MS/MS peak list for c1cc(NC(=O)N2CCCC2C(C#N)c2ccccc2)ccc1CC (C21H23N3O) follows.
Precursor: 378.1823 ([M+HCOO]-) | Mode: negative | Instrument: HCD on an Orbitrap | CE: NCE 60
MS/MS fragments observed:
mz	41.998	44.998	116.050	120.081	185.108
RelativeIntensity	0.12	1.00	0.29	0.38	0.03
label	CNO-	-	C8H6N-	C8H10N-	C12H13N2-
